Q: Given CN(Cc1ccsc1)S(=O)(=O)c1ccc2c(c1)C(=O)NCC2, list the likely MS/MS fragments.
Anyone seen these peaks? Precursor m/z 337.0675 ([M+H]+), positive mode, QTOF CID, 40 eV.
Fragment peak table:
over 30%: 146.061 [C9H8NO+]
5 to 30%: 97.011 [C5H5S+] 118.066 [C8H8N+] 210.023 [C9H8NO3S+]
up to 5%: 91.056 [C7H7+]
CCS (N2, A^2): 168.7
